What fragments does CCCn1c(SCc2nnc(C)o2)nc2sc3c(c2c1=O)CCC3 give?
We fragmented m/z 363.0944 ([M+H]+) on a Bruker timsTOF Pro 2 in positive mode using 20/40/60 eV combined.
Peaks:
strong (>30%): 165.0249 191.0279 [C9H7N2OS+] 363.0951 [C16H19N4O2S2+]
medium (5-30%): 98.0476 [C4H6N2O+] 104.0496 136.0219 137.0298 164.0172 176.0170 [C9H6NOS+] 178.0325 193.0350 203.0280 [C10H7N2OS+] 224.0077 [C9H8N2OS2+] 233.0748 [C12H13N2OS+] 262.0648 265.0464 [C12H13N2OS2+] 266.0537 [C12H14N2OS2+] 288.0679 307.0569 321.0474 [C13H13N4O2S2+]
Collision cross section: 182.8
